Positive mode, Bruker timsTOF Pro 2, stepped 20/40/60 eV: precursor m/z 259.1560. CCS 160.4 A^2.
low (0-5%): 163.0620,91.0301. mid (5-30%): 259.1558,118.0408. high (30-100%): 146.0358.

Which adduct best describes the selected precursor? [M+H]+. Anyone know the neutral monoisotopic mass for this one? 258.1481. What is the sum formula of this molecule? C14H18N4O. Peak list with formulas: 163.0620 C7H7N4O+; 146.0358 C7H4N3O+; 118.0408 C6H4N3+. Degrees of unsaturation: 8. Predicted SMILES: CC1CCCCC1NC(=O)c1cnn2cccnc12.
